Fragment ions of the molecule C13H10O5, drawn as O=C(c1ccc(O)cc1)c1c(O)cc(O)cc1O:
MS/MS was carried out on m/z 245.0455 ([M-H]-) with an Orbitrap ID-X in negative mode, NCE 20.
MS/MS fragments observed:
[245.0447,100] [169.0135,3] [151.0030,61] [107.0133,3] [93.0341,4]
